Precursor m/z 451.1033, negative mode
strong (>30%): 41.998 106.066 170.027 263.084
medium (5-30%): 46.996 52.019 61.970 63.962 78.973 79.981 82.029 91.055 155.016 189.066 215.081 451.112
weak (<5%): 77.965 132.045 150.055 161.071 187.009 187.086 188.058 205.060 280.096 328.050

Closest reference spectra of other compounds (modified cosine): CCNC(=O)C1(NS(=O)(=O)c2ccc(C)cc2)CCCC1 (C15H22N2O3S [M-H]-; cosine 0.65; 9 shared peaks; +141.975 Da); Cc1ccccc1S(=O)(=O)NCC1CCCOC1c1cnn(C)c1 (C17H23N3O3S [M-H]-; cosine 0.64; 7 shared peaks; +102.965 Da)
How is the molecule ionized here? [M-H]-
Formulas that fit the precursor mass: C16H21F5O9 (0.0 ppm), C20H25ClN4O2S2 (-0.4 ppm), C11H18F5N8O4P (-0.7 ppm), C17H17FN6O8 (+3.1 ppm), C10H23ClF5N6O4P (-4.7 ppm); 173 CHNOPSFCl formulas within 5 ppm
Molecular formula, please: C20H25ClN4O2S2
Precursor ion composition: C20H24ClN4O2S2-
Key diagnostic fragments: 41.998 = cyanate
Inferred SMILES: CCCSc1ncc(Cl)c(C(=O)NC(CCSC)C(=O)Nc2ccc(C)cc2)n1
MS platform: Orbitrap ID-X, MSn scans merged into one pseudo-MS2
Which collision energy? stepped or merged NCE 20/30/40/60
